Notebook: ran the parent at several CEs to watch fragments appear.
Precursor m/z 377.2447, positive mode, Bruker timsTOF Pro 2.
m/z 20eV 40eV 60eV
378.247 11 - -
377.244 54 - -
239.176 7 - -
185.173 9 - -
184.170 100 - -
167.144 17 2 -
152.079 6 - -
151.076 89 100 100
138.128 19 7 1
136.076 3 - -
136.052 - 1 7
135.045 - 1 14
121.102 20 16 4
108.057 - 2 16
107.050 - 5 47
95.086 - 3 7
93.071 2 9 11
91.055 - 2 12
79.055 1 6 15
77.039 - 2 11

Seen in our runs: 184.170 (C11H22NO+) tops the low-energy scan, 151.076 (C9H11O2+) tops the high-energy scan.
1. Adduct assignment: [M+H]+
2. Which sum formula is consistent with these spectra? C21H32N2O4
3. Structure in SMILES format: CCOC1CC(NC(=O)NCc2ccc(OC)c(OC)c2)C12CCCCC2
